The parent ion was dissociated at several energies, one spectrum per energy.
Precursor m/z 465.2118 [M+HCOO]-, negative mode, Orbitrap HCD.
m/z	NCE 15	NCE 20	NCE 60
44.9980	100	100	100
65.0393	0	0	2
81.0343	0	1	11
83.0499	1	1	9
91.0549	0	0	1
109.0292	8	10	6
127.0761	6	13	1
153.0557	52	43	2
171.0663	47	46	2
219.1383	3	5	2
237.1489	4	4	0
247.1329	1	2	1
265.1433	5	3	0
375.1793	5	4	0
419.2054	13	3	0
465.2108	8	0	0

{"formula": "C23H32O7", "class": "Naphthofurans", "smiles": "CC(O)C(O)C=CC=CC(=O)OC1C=C2COC(=O)C2(O)C2(C)CCCC(C)(C)C12", "name": "threo-6'-Hydroxyustusolate C", "reported_from": "Aspergillus ustus, Aspergillus insuetus, Aspergillus flavus"}
